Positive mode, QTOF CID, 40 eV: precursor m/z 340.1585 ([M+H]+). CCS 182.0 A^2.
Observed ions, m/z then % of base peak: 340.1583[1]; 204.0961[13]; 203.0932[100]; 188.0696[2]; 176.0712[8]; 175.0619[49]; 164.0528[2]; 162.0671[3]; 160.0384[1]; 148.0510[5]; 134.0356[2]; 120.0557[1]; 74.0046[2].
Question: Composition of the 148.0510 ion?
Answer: C7H6N3O+
Question: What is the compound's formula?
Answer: C15H19F2N5O2
Question: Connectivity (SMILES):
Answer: CCn1cc(C(=O)N2CCOC(C(F)F)C2)c(-c2cnn(C)c2)n1
